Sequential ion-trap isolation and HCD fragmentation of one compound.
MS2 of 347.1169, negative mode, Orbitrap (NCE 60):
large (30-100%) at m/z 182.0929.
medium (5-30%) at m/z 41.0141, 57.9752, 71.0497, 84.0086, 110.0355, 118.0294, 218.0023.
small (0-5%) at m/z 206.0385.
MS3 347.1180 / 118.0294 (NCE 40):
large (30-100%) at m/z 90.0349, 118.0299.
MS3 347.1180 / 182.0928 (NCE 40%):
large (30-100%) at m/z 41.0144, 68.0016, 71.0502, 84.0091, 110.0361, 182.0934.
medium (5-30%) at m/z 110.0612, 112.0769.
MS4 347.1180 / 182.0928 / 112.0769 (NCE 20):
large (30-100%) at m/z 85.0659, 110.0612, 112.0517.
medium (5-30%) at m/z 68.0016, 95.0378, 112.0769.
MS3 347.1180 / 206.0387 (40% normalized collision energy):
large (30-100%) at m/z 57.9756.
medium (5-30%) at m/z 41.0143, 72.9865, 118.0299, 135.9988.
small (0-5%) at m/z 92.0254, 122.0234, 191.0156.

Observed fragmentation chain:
C16H19N4O3S-, minus C7H11NO2 gives C9H8N3OS-
Adduct: [M-H]-
Formula: C16H20N4O3S
Smiles: COc1ccc(-c2nnc(NC(=O)N3CC(O)C(C)(C)C3)s2)cc1
